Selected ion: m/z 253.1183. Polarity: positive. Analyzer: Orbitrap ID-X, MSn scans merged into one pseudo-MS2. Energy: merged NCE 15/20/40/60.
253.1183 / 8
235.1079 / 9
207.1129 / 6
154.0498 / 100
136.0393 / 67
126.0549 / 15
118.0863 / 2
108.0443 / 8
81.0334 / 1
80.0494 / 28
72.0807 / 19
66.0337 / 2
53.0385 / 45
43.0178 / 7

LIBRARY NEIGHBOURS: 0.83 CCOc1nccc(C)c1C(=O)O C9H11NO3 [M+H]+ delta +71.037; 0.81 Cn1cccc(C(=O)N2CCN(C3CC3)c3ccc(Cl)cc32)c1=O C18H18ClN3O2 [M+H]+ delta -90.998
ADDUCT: [M+H]+
NEUTRAL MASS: 252.1110
CANDIDATE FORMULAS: C12H16N2O4 (+0.1 ppm), C10H18F2N2OS (+0.9 ppm), C12H22ClFS (-1.8 ppm), C7H17ClN6O2 (+3.5 ppm), C9H17FN2O5 (-4.5 ppm)
FORMULA: C12H16N2O4
NEUTRAL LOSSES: H2O (water) to 235.1079
GROUPS: carboxylic acid, amide, pyridine
SMILES: CCCN(CC(=O)O)C(=O)c1ccc(C)[nH]c1=O
